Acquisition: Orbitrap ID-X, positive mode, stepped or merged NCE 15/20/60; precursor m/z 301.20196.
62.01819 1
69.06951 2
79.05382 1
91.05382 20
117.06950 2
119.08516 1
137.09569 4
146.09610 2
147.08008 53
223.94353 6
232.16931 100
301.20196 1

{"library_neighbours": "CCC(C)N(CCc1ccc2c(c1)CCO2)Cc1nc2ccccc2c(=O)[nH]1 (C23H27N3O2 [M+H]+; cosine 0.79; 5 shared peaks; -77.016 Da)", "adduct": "[M+H]+", "formula": "C17H24N4O", "rdbe": "8", "smiles": "CCCc1ccc(C(=O)NC(Cn2ccnn2)C(C)C)cc1"}
